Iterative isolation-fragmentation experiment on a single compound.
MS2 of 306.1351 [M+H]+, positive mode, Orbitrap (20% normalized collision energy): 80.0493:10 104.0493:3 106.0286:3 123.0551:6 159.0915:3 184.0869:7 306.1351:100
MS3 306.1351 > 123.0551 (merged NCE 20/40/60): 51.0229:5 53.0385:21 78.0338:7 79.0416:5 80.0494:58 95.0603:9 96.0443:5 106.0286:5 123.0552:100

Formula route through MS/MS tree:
C17H16N5O+ -(C11H9N3)-> C6H7N2O+
Question: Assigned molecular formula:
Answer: C17H15N5O
Question: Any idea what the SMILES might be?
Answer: c1ccccc1-n1cc(C)c(C=NNC(=O)c2ccncc2)n1
